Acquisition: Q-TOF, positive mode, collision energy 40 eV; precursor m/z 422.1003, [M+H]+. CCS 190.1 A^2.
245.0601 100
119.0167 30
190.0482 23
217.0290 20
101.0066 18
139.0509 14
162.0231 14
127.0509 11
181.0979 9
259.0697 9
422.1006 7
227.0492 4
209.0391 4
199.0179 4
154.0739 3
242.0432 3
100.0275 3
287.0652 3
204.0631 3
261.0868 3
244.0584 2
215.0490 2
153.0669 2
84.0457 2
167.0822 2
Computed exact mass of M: 421.0919. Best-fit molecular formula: C16H18F3N3O5S. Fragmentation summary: 190.0482 C8H7F3NO+, 119.0167 C4H7O2S+. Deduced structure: O=C(NCC1CS(=O)(=O)C1)NC1CCN(c2cccc(OC(F)(F)F)c2)C1=O.
